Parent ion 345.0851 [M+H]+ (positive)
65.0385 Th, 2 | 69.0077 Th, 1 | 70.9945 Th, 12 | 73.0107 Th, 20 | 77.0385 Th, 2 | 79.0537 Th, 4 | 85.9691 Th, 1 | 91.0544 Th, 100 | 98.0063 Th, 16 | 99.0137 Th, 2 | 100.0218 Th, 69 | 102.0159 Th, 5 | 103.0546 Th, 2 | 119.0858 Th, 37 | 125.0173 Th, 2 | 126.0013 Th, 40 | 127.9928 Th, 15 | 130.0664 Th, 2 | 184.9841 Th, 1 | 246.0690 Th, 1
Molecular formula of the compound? C16H16N4OS2
Major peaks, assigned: 126.0013 C5H4NOS+; 119.0858 C9H11+; 100.0218 C4H6NS+
Which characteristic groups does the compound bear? amide; benzene ring; thiazole
Suggested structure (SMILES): Cc1ncsc1C(=O)Nc1nnc(C(C)(C)c2ccccc2)s1
Instrument: Bruker timsTOF Pro 2
Energy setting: 60 eV
CCS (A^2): 188.1
